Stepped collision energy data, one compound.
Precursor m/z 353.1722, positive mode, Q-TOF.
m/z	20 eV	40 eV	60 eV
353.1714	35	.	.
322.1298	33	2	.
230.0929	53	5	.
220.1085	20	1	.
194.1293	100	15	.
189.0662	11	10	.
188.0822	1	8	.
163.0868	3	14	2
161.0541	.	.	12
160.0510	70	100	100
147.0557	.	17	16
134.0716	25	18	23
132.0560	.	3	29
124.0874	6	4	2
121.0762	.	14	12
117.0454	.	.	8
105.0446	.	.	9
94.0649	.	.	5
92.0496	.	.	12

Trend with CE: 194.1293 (C10H16N3O+) dominant early, 160.0510 (C8H6N3O+) dominant late.
- Selected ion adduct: [M+H]+
- Provide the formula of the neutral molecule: C18H20N6O2
- Which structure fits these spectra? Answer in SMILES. CN1C(=O)CCC(C(=O)Nc2nc3ccccc3[nH]2)C1c1ccnn1C
- Which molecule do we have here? (2S,3S)-N-(1H-1,3-benzodiazol-2-yl)-1-methyl-2-(1-methyl-1H-pyrazol-5-yl)-6-oxopiperidine-3-carboxamide
